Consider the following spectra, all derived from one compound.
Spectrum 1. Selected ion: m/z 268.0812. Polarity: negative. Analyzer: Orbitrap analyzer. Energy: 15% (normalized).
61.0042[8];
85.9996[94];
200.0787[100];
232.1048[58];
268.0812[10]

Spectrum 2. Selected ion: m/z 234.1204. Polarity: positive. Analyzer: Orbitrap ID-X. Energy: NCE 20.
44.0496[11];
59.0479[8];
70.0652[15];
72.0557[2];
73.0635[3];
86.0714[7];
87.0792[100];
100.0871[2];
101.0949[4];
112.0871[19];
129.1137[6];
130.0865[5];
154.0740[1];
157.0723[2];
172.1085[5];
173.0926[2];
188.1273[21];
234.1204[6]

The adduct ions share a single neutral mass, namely 233.1118 from 268.0812 as [M+Cl]-; 233.1131 from 234.1204 as [M+H]+.
Which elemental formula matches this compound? C7H15N5O4. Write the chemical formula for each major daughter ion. from the [M+Cl]- precursor, 232.1048 C7H14N5O4-, 200.0787 C6H10N5O3-, 85.9996 CN3O2-, 61.0042 HN2O2-. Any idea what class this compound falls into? Carboxylic acids and derivatives / Amino acids, peptides, and analogues. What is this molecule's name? methyl (2S)-2-amino-5-[(N-nitrocarbamimidoyl)amino]pentanoate. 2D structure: COC(=O)C(N)CCCN=C(N)N[N+](=O)[O-].
